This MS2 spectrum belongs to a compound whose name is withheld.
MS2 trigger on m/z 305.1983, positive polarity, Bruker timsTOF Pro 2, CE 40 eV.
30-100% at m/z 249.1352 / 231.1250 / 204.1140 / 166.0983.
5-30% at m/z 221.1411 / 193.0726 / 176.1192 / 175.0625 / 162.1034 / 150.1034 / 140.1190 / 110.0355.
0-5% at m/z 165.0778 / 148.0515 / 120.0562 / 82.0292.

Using [M+H]+, the arithmetic 305.1983 - 1.0073 gives 304.1910 Da for M.
10 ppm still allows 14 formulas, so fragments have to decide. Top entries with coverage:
C13H25FN4O3 -0.1 ppm, 100%
C14H29N2O3P -1.8 ppm, 100%
C16H24N4O2 +3.6 ppm, 100%
Parsimony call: C16H24N4O2 (+3.6 ppm, RDBE 7) beats C13H25FN4O3, which covers the fragments equally but needs more heteroatom kinds.
Fragments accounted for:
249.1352 C12H17N4O2+, loss of butene (C4H8)
231.1250 C12H15N4O+, loss of C4H10O
204.1140 C11H14N3O+, loss of C5H11NO
193.0726 C8H9N4O2+, loss of C8H16
176.1192 C10H14N3+, loss of C6H11NO2
166.0983 C8H12N3O+, loss of C8H13NO
150.1034 C8H12N3+, loss of C8H13NO2
Matched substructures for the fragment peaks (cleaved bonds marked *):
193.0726 *c1cc(NC(=O)c2oncc2C)n(*)n1
ID: Cc1cnoc1C(=O)Nc1cc(C(C)(C)C)nn1C(C)(C)C  FORMULA: C16H24N4O2
